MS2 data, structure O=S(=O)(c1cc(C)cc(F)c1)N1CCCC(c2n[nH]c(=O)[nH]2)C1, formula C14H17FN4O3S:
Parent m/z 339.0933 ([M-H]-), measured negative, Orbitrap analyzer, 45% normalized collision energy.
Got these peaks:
**major (over 30%)** 109.045 / 173.007
**moderate (5 to 30%)** 41.998 / 124.056 / 125.040 / 138.067 / 188.018
